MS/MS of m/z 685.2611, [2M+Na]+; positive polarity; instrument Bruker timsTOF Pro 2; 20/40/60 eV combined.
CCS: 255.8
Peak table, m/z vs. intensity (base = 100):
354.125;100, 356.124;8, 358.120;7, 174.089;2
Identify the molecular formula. C17H21N3O2S
Elucidated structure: Cc1cccc(OCCNC(=O)NC(c2nccs2)C2CC2)c1
